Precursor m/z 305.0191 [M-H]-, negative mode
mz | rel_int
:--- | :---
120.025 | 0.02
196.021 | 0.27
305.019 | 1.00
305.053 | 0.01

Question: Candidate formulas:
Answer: C8H11Cl2F3N4O (+0.6 ppm), C14H8F2N2O2S (-3.5 ppm), C8H7F5N2O5 (-3.7 ppm); 40 CHNOPSFCl formulas within 5 ppm
Question: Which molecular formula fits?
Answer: C14H8F2N2O2S
Question: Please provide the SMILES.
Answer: O=C(Nc1cc(-c2ccsc2)no1)c1ccc(F)c(F)c1
Question: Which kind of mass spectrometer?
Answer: Orbitrap ID-X
Question: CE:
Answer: NCE 20%
